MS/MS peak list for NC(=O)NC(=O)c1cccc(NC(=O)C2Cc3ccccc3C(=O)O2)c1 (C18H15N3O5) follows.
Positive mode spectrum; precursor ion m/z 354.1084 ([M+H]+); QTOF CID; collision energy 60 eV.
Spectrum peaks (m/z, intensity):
90.034 18 C6H4N+
91.055 37 C7H7+
103.055 12 C8H7+
119.050 100 C8H7O+
120.044 17 C7H6NO+
131.045 7
131.051 13 C9H7O+
147.044 6 C9H7O2+
165.071 22
167.072 8
191.076 11
220.075 24
CCS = 176.2
